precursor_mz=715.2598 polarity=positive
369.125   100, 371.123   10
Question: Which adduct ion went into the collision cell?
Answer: [2M+Na]+
Question: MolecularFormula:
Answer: C18H22N2O3S
Question: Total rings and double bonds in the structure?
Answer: 9
Question: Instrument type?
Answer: Bruker timsTOF Pro 2
Question: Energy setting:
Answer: 20 eV
Question: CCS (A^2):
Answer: 252.4
